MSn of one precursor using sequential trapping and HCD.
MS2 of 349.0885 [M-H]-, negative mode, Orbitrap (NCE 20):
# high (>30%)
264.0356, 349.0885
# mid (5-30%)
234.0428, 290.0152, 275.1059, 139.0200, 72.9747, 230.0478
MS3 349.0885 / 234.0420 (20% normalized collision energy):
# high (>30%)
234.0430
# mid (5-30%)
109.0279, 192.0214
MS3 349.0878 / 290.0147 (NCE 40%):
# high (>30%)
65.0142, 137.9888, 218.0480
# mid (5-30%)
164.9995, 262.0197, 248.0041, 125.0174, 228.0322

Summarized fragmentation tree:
C16H18ClN4OS-, minus C3H9N gives C13H9ClN3OS-
Molecular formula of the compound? C16H19ClN4OS. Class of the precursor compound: Thioethers / Aryl thioethers. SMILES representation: CCCNC(=O)CSc1cc(NCc2ccc(Cl)cc2)ncn1.
